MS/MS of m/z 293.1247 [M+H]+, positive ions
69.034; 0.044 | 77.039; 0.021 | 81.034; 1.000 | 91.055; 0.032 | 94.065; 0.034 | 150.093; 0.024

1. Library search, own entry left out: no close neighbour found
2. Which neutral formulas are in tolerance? C13H16N4O4 (+0.9 ppm), C13H24O3S2 (+2.5 ppm), C9H20F3N2O3P (+3.6 ppm), C12H21ClN2O4 (-5.3 ppm), C7H18F2N4O6 (-6.9 ppm); 25 CHNOPSFCl formulas within 10 ppm
3. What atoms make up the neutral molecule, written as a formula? C13H16N4O4
4. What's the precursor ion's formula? C13H17N4O4+
5. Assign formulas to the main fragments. 94.065 C6H8N+; 81.034 C5H5O+; 69.034 C4H5O+
6. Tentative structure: CN(Cc1ccoc1)C(=O)c1cn(C2COCC2O)nn1
7. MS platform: Bruker timsTOF Pro 2
8. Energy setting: 60 eV
9. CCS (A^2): 166.5
